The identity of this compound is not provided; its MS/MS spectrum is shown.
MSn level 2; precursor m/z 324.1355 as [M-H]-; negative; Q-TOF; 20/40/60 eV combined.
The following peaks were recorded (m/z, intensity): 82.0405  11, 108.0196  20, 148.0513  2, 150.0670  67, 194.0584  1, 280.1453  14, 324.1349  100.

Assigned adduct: [M-H]-. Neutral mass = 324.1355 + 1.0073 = 325.1428 Da.
Only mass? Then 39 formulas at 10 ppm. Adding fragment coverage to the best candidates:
C18H19N3O3 +0.4 ppm, 100%
C15H20FN3O4 -3.1 ppm, 100%
C12H20N7O2P +3.6 ppm, 100%
C11H16FN9O2 +5.2 ppm, 100%
Parsimony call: C18H19N3O3 (+0.4 ppm, RDBE 11) beats C15H20FN3O4, which covers the fragments equally but needs more heteroatom kinds.
Diagnostic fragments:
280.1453 C17H18N3O-, loss of carbon dioxide (CO2)
150.0670 C7H8N3O-, loss of C11H10O2
108.0196 C4H2N3O-, loss of C14H16O2
82.0405 C3H4N3-, loss of C15H14O3
Each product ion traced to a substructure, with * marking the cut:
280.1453 *C1CC1C(=O)Nc1ccnn1C1CCCc2ccccc21
150.0670 *C1CC1C(=O)Nc1ccnn1*
108.0196 *C(=O)Nc1ccnn1*
82.0405 *Nc1ccnn1*
With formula C18H19N3O3, the structure that explains the spectrum is O=C(O)C1CC1C(=O)Nc1ccnn1C1CCCc2ccccc21.
